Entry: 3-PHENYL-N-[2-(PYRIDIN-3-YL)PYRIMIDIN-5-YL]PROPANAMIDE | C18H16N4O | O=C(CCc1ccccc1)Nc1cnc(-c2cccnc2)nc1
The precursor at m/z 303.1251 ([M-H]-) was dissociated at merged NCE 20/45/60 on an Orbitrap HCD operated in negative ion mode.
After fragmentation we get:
303.125 | 100% C18H15N4O-
171.067 | 66% C9H7N4-
41.998 | 9% CNO-
211.062 | 8% C11H7N4O-
144.056 | 6%
156.056 | 5% C9H6N3-
